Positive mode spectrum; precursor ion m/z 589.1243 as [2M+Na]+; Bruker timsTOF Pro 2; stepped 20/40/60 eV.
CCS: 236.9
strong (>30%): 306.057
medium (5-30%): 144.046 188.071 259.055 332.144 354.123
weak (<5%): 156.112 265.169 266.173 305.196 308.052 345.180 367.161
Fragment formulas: 306.057 C13H14FNNaO3S+; 188.071 C11H10NO2+. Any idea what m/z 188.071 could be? C11H10NO2+. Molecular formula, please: C13H14FNO3S. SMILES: Cc1ccc(C(=O)NC2(C(=O)O)CCSC2)cc1F. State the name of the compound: 3-(3-fluoro-4-methylbenzamido)thiolane-3-carboxylic acid.
